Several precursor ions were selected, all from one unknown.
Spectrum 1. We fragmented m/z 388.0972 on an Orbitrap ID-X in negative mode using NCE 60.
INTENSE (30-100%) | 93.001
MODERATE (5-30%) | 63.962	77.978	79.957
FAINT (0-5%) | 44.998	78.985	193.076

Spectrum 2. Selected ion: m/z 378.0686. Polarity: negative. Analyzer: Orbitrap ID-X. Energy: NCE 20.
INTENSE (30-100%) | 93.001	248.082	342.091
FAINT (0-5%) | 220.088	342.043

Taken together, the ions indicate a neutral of 343.0990 from 388.0972 as [M+HCOO]-; 343.0992 from 378.0686 as [M+Cl]-.
Q: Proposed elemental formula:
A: C17H17N3O3S
Q: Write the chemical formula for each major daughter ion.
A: from the [M+Cl]- precursor, 342.091 C17H16N3O3S-, 248.082 C15H10N3O-, 93.001 C2H5O2S-
Q: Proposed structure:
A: CS(=O)(=O)CC(=O)NCc1ccc(-n2cnc3ccccc32)cc1
